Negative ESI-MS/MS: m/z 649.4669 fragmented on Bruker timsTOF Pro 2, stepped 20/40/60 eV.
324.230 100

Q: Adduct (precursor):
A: [2M-H]-
Q: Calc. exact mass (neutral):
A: 325.2365
Q: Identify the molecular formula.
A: C17H31N3O3
Q: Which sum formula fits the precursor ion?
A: C34H61N6O6-
Q: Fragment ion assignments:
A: 324.230 C17H30N3O3-
